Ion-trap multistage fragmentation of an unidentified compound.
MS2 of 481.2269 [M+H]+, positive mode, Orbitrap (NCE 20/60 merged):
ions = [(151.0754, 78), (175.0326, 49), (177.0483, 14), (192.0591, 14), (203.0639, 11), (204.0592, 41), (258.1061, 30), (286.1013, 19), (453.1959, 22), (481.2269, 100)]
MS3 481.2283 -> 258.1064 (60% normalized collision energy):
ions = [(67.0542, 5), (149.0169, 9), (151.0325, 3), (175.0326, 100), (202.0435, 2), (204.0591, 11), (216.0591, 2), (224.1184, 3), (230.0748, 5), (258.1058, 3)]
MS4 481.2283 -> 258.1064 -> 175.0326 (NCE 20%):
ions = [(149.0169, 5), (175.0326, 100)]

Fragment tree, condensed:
C26H33N4O3S+ -(C12H17NO3)-> C14H16N3S+ -(C5H9N)-> C9H7N2S+
Q: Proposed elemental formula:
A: C26H32N4O3S
Q: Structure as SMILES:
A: COc1cc(CNC(=O)C2CCN(c3nc(C4CCC4)nc4csc(C)c34)CC2)cc(OC)c1
Q: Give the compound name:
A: 1-{2-CYCLOBUTYL-5-METHYLTHIENO[3,4-D]PYRIMIDIN-4-YL}-N-[(3,5-DIMETHOXYPHENYL)METHYL]PIPERIDINE-4-CARBOXAMIDE
